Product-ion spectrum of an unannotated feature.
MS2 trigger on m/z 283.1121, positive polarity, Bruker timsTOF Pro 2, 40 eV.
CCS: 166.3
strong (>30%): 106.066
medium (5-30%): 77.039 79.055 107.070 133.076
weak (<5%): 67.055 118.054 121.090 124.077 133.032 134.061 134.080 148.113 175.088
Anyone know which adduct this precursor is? [M+H]+. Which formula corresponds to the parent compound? C13H18N2O3S. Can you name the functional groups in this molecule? amide; pyridine. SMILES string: CCc1ccnc(C(=O)NC2CCCS(=O)(=O)C2)c1.
